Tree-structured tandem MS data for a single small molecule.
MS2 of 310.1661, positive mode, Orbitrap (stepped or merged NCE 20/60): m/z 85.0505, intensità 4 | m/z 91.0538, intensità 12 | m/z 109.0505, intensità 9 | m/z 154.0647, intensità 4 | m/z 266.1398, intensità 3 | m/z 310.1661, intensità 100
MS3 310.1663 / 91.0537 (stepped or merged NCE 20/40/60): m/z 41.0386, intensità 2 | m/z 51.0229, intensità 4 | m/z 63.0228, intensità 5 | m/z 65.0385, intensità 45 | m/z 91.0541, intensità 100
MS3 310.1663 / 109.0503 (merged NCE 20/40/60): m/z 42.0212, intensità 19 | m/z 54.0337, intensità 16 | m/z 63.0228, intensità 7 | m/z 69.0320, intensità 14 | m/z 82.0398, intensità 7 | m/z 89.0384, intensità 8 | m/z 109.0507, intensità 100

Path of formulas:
C17H20N5O+, minus C10H13N5O gives C7H7+
{"adduct": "[M+H]+", "formula": "C17H19N5O", "smiles": "Cc1nc2ncnn2c(N2CCOCC2)c1Cc1ccccc1"}
